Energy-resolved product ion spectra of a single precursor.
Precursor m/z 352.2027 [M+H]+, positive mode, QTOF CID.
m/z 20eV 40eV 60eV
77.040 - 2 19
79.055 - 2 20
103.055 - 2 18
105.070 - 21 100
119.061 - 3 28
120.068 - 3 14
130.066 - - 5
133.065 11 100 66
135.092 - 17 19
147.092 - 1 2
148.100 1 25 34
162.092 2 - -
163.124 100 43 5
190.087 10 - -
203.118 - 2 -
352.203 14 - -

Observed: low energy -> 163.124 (C10H15N2+) base peak; high energy -> 105.070 (C8H9+) base peak.
fragments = 190.087 C11H12NO2+; 163.124 C10H15N2+; 148.100 C9H12N2+; 135.092 C8H11N2+; 133.065 C9H9O+; 120.068 C7H8N2+; 119.061 C7H7N2+; 105.070 C8H9+
formula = C21H25N3O2
smiles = CN1CCCN(C(=O)CNC(=O)c2cc(C)cc(C)c2)c2ccccc21
name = 3,5-dimethyl-N-[2-(5-methyl-2,3,4,5-tetrahydro-1H-1,5-benzodiazepin-1-yl)-2-oxoethyl]benzamide
